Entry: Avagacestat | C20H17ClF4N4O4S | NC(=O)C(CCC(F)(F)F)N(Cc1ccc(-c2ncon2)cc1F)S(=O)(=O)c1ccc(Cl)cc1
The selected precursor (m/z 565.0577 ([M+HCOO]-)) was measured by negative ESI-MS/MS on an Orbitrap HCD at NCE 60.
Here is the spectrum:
m/e, abundance
111.0004, 100
126.9954, 10
154.9904, 5
174.9624, 75
